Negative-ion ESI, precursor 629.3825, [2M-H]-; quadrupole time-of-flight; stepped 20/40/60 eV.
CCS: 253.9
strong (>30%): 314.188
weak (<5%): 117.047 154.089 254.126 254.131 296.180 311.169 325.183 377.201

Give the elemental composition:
C18H25N3O2
Write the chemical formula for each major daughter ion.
314.188 C18H24N3O2-; 117.047 C7H5N2-
Name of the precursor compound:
rac-(1R,3S)-3-{[(1-propyl-1H-1,3-benzodiazol-2-yl)methyl]amino}cyclohexane-1-carboxylic acid
Canonical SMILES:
c1cccc2c1nc(CNC1CCCC(C(=O)O)C1)n2CCC
